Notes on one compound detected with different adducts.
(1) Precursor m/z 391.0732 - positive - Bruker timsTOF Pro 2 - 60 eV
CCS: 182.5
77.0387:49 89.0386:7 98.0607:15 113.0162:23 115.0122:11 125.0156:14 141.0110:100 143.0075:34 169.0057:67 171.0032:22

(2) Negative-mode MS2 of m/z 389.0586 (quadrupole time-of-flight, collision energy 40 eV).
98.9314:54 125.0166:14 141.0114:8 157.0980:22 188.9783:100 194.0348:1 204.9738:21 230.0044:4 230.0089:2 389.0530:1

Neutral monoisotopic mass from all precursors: 390.0659 from 391.0732 as [M+H]+; 390.0659 from 389.0586 as [M-H]-.
{"formula": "C15H19ClN2O6S", "fragments": "from the [M-H]- precursor, 204.9738 C7H6ClO3S-, 188.9783 C7H6ClO2S-, 157.0980 C7H13N2O2-, 141.0114 C7H6ClO-, 125.0166 C7H6Cl-", "smiles": "CC(=O)NCC1CN(S(=O)(=O)c2cc(C(=O)O)cc(C)c2Cl)CCO1"}
